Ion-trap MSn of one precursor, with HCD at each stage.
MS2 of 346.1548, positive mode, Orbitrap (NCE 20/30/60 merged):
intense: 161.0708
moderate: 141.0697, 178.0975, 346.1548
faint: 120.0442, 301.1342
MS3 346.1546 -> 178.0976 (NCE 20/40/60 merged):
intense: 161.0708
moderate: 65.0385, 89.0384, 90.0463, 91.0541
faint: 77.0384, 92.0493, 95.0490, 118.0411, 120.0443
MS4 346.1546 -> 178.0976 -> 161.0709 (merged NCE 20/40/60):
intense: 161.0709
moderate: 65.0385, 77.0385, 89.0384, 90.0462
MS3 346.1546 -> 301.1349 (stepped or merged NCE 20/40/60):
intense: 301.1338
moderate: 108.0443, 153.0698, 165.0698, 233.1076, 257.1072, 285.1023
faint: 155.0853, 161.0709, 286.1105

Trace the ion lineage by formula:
C21H20N3O2+ -(C12H8O)-> C9H12N3O+ -(H3N)-> C9H9N2O+
C21H20N3O2+ -(CH3NO)-> C20H17N2O+
Question: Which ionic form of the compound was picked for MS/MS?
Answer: [M+H]+
Question: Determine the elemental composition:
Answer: C21H19N3O2
Question: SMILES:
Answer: Cn1nc(CNC(=O)Cc2cccc3ccccc23)cc1-c1ccco1
